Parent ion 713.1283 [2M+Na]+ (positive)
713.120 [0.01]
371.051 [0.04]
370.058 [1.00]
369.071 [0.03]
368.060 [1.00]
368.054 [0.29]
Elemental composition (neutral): C13H20BrN3O3. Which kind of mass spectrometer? Bruker timsTOF Pro 2. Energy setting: 20 eV. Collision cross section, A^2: 237.2.
